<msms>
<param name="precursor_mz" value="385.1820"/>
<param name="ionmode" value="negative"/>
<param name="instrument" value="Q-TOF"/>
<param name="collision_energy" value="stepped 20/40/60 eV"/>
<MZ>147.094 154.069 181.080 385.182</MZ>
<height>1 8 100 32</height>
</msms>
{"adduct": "[M-H]-", "neutral_mass": "386.1889", "formula": "C19H26N6OS", "smiles": "CCC1CCc2nc(NC(=O)NC3CCN(c4cccnn4)CC3)sc2C1"}
